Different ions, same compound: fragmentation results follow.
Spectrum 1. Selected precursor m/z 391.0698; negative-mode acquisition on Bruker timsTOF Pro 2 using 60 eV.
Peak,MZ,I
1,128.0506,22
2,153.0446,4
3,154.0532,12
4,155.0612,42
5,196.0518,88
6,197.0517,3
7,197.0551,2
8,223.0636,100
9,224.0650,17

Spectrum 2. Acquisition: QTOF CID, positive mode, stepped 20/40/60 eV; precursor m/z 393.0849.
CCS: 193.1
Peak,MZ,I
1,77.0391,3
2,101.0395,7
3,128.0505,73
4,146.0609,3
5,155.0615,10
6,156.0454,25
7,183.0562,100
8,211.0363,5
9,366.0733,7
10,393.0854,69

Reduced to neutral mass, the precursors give 392.0771 from 391.0698 as [M-H]-; 392.0776 from 393.0849 as [M+H]+.
FORMULA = C20H16N4OS2
FRAGMENTS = from the [M+H]+ precursor, 211.0363 C9H11N2S2+; 183.0562 C11H7N2O+; 155.0615 C10H7N2+; 77.0391 C6H5+
SMILES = Cc1ccc(-c2nc(NC(=O)c3ccccc3-c3cncnc3)sc2C)s1
NAME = N-[5-methyl-4-(5-methylthiophen-2-yl)-1,3-thiazol-2-yl]-2-(pyrimidin-5-yl)benzamide
